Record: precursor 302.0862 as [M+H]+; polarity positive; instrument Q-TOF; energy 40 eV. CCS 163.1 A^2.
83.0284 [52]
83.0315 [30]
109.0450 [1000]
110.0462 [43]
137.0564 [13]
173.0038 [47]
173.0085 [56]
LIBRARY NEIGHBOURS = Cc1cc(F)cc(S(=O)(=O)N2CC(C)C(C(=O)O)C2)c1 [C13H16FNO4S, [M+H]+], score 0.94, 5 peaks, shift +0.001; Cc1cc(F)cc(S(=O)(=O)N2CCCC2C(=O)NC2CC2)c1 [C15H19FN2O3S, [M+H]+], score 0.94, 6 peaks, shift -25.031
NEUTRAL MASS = 301.0784
CANDIDATE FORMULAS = C13H16FNO4S (+1.7 ppm), C12H15NO8 (-2.8 ppm), C7H17FN5O3PS (+5.1 ppm), C8H19N3O5S2 (+7.7 ppm), C17H8FN5 (+8.5 ppm); 43 CHNOPSFCl formulas within 10 ppm
FORMULA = C13H16FNO4S
DIAGNOSTIC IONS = 109.0450 = fluorobenzyl
RDBE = 6
GROUPS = carboxylic acid, sulfonamide, benzene ring, aryl fluoride
SMILES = Cc1ccc(F)cc1S(=O)(=O)N(CC(=O)O)CC1CC1
